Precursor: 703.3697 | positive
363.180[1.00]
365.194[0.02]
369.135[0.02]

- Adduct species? [2M+Na]+
- Molecular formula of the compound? C19H24N4O2
- What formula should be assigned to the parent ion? C38H48N8NaO4+
- MS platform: Bruker timsTOF Pro 2
- CE: 20 eV
- Collision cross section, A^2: 262.7
